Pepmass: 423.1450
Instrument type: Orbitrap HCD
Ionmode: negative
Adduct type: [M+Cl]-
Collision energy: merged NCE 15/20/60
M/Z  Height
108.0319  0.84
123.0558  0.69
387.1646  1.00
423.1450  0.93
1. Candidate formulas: C20H28N4S2 (+0.2 ppm), C16H25FN4O6 (-0.6 ppm), C19H24N4O5 (+2.4 ppm); 47 CHNOPSFCl formulas within 5 ppm
2. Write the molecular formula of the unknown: C19H24N4O5
3. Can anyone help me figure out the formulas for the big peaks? 387.1646 C19H23N4O5-, 123.0558 C6H7N2O-, 108.0319 C5H4N2O-
4. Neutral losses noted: ClH (hydrogen chloride) to 387.1646
5. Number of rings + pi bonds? 10
6. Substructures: amide, methoxy, urea, benzene ring, pyridine
7. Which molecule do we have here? N-[(3,5-DIMETHOXYPHENYL)METHYL]-2-({5-[(ETHYLCARBAMOYL)AMINO]PYRIDIN-2-YL}OXY)ACETAMIDE
8. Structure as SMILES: CCNC(=O)Nc1ccc(OCC(=O)NCc2cc(OC)cc(OC)c2)nc1
